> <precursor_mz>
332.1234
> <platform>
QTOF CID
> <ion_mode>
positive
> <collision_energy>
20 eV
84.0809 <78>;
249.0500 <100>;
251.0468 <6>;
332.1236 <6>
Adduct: [M+H]+
Candidate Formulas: C17H18FN3OS (+2.0 ppm), C9H22FN5O3S2 (+4.0 ppm), C8H17F3N7O2P (+8.4 ppm), C8H22ClN7O3S (-9.7 ppm); 55 CHNOPSFCl formulas within 10 ppm
Formula: C17H18FN3OS
Diagnostic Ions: 84.0809 = tetrahydropyridinium (piperidine type)
Smiles: O=C1CCc2cc(-c3csc(C4CCCCN4)n3)c(F)cc2N1
